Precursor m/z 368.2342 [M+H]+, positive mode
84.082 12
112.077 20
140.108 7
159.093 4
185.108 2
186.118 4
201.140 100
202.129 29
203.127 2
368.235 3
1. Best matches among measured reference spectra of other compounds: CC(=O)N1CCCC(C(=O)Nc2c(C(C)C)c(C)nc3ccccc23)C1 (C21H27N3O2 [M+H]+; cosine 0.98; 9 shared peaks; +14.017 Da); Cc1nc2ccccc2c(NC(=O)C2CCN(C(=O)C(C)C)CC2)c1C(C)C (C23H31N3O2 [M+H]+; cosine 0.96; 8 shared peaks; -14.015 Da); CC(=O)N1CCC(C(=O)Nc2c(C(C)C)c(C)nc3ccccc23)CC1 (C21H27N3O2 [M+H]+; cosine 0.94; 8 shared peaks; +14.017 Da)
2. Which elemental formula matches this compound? C22H29N3O2
3. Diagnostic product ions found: 84.082 = tetrahydropyridinium (piperidine type)
4. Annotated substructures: amide, benzene ring, pyridine, piperidine
5. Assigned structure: CCC(=O)N1CCCC(C(=O)Nc2c(C(C)C)c(C)nc3ccccc23)C1
6. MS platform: Bruker timsTOF Pro 2
7. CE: 40 eV
8. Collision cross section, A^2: 188.8
